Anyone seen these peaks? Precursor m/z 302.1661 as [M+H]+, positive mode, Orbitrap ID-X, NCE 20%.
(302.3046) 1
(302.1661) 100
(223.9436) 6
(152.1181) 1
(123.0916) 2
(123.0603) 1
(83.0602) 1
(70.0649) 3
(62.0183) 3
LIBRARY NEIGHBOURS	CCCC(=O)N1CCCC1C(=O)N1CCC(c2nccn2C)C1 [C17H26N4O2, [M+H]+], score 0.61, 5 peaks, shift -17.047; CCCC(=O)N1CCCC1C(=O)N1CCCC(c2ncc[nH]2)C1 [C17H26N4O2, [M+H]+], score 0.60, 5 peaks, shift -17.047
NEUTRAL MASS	301.1590
CANDIDATE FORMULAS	C17H20FN3O (-0.7 ppm), C9H24FN5O3S (+1.4 ppm), C12H20F5N3 (+3.6 ppm), C14H21F2N3O2 (-4.5 ppm); 9 CHNOPSFCl formulas within 5 ppm
FORMULA	C17H20FN3O
SMILES	C1C(Cn2ccnc2C)CN1C(=O)CCc1ccccc1F
NAME	3-(2-fluorophenyl)-1-{3-[(2-methyl-1H-imidazol-1-yl)methyl]azetidin-1-yl}propan-1-one
